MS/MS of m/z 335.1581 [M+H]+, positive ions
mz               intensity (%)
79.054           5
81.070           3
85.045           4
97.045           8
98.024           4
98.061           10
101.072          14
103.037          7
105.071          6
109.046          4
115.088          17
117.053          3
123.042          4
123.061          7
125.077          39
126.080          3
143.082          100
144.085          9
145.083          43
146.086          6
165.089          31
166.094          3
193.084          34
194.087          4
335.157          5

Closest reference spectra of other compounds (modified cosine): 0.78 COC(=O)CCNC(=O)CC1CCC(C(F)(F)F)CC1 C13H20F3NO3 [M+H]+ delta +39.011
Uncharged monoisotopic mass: 334.1504
What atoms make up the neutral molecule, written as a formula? C15H21F3N2O3
What's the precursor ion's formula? C15H22F3N2O3+
Suggested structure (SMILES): CCN(C(=O)CC1CCC(C(F)(F)F)CC1)C1CC(=O)NC1=O
Instrument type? Bruker timsTOF Pro 2
Which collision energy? 20/40/60 eV combined
CCS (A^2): 176.2
